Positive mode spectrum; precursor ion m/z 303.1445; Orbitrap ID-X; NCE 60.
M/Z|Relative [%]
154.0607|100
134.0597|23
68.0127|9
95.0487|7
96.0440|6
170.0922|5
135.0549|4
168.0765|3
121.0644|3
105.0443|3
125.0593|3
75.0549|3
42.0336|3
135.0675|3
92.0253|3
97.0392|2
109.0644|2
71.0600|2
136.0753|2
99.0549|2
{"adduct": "[M+H]+", "candidate_formulas": "C15H26O2S2 (-0.7 ppm), C15H18N4O3 (-2.2 ppm), C14H26Cl2F2 (-2.4 ppm); 16 CHNOPSFCl formulas within 5 ppm", "formula": "C15H18N4O3", "smiles": "CCN(N=Cc1ccc(OC)cc1)c1cc(=O)n(C)c(=O)[nH]1", "name": "4-methoxybenzaldehyde ethyl(1-methyl-2,6-dioxo-1,2,3,6-tetrahydropyrimidin-4-yl)hydrazone"}
